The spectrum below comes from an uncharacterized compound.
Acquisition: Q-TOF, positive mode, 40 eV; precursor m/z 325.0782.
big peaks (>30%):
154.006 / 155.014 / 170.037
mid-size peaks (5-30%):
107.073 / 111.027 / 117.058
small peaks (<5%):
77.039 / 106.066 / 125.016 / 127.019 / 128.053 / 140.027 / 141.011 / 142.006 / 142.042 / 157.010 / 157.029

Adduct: [M+H]+
Formula: C15H17ClN2O2S
Groups: amide; methoxy; aniline nitrogen; benzene ring; thiophene; aryl chloride
Smiles: c1cc(Cl)cc(NCC(=O)NCCc2cccs2)c1OC
